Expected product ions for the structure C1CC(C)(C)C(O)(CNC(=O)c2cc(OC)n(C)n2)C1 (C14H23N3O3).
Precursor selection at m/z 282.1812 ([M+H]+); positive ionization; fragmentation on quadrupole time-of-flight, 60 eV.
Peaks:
139.050 / 100 <C6H7N2O2+>
124.027 / 52 <C5H4N2O2+>
107.085 / 3 <C8H11+>
96.032 / 22 <C4H4N2O+>
96.019 / 3
91.056 / 3 <C7H7+>
82.029 / 6 <C4H4NO+>
81.045 / 13 <C4H5N2+>
79.030 / 3 <C4H3N2+>
CCS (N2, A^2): 270.4
